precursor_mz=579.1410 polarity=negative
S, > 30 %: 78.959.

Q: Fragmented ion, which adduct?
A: [M-H]-
Q: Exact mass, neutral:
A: 580.1483
Q: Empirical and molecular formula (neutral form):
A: C23H26FN6O9P
Q: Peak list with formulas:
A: 78.959 O3P-
Q: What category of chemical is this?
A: Aniline and substituted anilines
Q: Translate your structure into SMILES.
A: COc1cc(Nc2ncc(F)c(Nc3ccc4c(n3)N(COP(=O)(O)O)C(=O)C(C)(C)O4)n2)cc(OC)c1OC
Q: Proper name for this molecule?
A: Fostamatinib
Q: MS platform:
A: Orbitrap ID-X
Q: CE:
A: NCE 30%
